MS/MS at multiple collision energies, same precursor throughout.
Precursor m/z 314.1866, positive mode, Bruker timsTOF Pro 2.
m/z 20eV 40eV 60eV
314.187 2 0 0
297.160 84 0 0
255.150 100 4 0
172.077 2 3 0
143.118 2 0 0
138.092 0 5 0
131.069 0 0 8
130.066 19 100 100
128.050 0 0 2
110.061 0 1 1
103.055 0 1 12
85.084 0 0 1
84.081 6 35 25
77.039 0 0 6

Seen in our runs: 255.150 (C16H19N2O+) tops the low-energy scan, 130.066 (C9H8N+) tops the high-energy scan.
Which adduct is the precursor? [M+H]+
What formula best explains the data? C18H23N3O2
Proposed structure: NC(=O)CC1CCCCN1C(=O)CCn1ccc2ccccc21
